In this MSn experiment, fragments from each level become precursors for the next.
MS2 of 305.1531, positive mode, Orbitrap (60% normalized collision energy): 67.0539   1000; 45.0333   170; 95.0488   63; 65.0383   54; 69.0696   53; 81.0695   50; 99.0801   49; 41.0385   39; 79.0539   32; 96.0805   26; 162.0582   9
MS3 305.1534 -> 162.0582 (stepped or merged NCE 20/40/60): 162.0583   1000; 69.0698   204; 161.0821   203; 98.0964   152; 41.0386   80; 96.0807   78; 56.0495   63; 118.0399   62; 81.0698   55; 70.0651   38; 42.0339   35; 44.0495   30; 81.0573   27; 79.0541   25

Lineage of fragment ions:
C13H25N2O4S+ -(C7H13NO2)-> C6H12NO2S+
What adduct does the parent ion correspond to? [M+H]+. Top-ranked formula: C13H24N2O4S. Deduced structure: COCC1(C(=O)N2CC(C)C(CS(N)(=O)=O)C2)CCC1.
